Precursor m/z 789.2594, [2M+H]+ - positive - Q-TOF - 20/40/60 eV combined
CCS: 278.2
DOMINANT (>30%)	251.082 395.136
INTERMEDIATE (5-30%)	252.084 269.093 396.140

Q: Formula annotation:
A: C20H18N4O5
Q: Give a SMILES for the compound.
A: Cc1ccc(-c2nn(-c3ccccc3)cc2C(=O)OCC(=O)N2CCNC2=O)o1
Q: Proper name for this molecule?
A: 2-oxo-2-(2-oxoimidazolidin-1-yl)ethyl 3-(5-methylfuran-2-yl)-1-phenyl-1H-pyrazole-4-carboxylate
